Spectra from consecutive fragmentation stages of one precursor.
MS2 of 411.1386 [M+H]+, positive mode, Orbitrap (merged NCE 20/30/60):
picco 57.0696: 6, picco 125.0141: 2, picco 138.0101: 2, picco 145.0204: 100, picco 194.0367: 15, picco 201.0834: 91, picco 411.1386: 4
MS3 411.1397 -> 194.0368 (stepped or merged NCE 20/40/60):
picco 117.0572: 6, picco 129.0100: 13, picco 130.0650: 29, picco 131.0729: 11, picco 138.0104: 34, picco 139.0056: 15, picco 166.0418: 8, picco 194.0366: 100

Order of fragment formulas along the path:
C19H22ClF2N4O2+ -(C9H13F2N3O)-> C10H9ClNO+
1. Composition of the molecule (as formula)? C19H21ClF2N4O2
2. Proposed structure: CC(C)Cn1ncc(C(=O)NC2CCN(c3ccc(Cl)cc3)C2=O)c1C(F)F
